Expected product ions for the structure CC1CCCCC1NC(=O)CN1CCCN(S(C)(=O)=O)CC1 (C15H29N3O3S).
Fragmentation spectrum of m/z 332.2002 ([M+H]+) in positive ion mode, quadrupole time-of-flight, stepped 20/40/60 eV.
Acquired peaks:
(82.065) 58 / (97.076) 21 / (111.092) 106 / (112.100) 120 / (113.107) 22 / (148.043) 108 / (191.086) 999 / (332.201) 868
